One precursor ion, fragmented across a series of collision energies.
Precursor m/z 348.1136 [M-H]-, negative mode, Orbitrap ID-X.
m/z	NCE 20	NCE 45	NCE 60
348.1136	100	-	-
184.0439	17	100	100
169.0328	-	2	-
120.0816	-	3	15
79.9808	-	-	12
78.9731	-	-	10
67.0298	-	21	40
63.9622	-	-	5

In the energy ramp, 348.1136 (C15H18N5O3S-) starts as the base peak and 184.0439 (C8H10NO2S-) ends as it.
Formula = C15H19N5O3S
Smiles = Cc1ccc(S(=O)(=O)NCc2nnc3n2CCN(C)C3=O)c(C)c1
